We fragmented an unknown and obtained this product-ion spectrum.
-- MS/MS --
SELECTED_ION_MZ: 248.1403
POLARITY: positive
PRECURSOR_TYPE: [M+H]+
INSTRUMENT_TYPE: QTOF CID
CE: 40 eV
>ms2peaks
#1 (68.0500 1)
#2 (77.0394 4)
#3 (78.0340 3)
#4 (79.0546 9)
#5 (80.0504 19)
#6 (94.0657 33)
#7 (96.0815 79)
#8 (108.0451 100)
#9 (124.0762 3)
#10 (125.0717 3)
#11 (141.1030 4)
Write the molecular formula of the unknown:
C13H17N3O2
In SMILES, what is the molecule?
C1CC2(C(=O)NCc3ccc[nH]c3=O)CNCC12
